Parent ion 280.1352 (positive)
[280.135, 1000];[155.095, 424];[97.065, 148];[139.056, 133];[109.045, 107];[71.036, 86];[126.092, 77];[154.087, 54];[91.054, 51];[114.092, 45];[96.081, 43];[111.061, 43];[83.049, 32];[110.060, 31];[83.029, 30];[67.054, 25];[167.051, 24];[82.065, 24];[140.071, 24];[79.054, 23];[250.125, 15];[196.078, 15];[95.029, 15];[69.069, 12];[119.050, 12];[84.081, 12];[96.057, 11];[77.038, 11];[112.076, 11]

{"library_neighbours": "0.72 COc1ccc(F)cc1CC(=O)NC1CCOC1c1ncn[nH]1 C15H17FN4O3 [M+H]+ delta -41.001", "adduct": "[M+H]+", "formula": "C15H18FNO3", "fragments": "155.095 C8H13NO2+; 139.056 C8H8FO+; 97.065 C6H9O+", "rdbe": "7", "groups": "amide; benzene ring; aryl fluoride", "name": "2-(2-fluoro-5-methylphenoxy)-1-{6-oxa-2-azaspiro[3.4]octan-2-yl}ethan-1-one", "smiles": "Cc1ccc(F)c(OCC(=O)N2CC3(CCOC3)C2)c1", "instrument": "Bruker timsTOF Pro 2", "collision_energy": "20/40/60 eV combined", "ccs": "167.2"}
